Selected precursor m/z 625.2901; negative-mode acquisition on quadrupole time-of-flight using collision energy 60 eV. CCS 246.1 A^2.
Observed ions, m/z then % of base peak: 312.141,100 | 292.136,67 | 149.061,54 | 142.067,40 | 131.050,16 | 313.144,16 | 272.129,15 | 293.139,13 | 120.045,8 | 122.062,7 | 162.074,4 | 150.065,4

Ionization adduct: [2M-H]-. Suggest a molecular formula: C16H21F2NO3. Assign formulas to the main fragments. 312.141 C16H20F2NO3-; 292.136 C16H19FNO3-; 149.061 C9H9O2-; 142.067 C7H9FNO-; 131.050 C9H7O-. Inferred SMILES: O=C(NC(CO)Cc1ccc(O)cc1)C1CCCC(F)(F)C1.
